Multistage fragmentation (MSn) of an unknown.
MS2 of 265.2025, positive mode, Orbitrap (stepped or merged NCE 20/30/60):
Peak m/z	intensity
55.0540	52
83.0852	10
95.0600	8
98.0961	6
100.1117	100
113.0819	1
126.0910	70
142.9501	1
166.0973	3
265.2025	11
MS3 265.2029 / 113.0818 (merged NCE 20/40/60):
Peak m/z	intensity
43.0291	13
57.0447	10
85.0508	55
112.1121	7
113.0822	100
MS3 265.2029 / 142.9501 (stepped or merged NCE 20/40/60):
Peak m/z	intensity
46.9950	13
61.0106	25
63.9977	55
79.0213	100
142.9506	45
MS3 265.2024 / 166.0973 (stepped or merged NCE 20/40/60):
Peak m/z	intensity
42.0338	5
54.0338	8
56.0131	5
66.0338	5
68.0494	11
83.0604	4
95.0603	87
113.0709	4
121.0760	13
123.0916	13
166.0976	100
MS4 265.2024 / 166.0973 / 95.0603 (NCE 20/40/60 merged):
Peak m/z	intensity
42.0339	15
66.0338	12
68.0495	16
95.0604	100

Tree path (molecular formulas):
C14H25N4O+, minus C6H13N gives C8H12N3O+, minus C3H5NO gives C5H7N2+
adduct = [M+H]+
formula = C14H24N4O
smiles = Cc1[nH]ncc1CCCNC(=O)N1CCCCC1C
